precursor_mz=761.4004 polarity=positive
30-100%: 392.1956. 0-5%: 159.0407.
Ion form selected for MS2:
[2M+Na]+
Based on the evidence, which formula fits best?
C21H27N3O3
Which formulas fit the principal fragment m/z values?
392.1956 C21H27N3NaO3+
Total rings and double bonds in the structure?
10
Can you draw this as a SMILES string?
c1(N2CCN(C(=O)NCc3ccc(O)c(OC)c3)CC2)cccc(C)c1C
Instrument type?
Bruker timsTOF Pro 2
Energy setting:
60 eV
Collision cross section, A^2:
275.4
